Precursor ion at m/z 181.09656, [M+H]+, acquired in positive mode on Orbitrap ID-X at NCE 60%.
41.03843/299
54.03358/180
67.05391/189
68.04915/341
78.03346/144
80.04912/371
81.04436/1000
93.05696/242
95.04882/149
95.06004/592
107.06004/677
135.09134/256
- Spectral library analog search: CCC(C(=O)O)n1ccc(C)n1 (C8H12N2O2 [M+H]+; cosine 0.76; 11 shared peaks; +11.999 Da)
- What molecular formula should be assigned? C9H12N2O2
- formula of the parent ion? C9H13N2O2+
- In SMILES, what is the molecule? c1cn(C(C)C(=O)O)nc1C1CC1
